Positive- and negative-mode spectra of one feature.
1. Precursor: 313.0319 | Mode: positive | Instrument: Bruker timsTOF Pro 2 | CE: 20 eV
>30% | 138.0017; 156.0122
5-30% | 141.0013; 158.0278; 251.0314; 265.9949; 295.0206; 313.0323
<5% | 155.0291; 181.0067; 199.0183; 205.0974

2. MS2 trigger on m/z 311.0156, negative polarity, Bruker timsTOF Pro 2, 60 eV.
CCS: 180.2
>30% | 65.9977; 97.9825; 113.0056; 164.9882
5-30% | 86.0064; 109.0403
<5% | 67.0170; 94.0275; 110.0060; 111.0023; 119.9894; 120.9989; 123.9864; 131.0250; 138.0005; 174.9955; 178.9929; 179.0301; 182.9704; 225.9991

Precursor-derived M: 312.0246 from 313.0319 as [M+H]+, 312.0229 from 311.0156 as [M-H]-.
formula	C12H12N2O4S2
fragments	from the [M-H]- precursor, 178.9929 C7H3N2O2S-; 164.9882 C7H3NO2S-; 113.0056 C5H5OS-; 97.9825 C4H2OS-; 86.0064 C3H4NS-
smiles	COc1csc(C(=O)NCCc2nc(C(=O)O)cs2)c1
name	2-{2-[(4-methoxythiophen-2-yl)formamido]ethyl}-1,3-thiazole-4-carboxylic acid
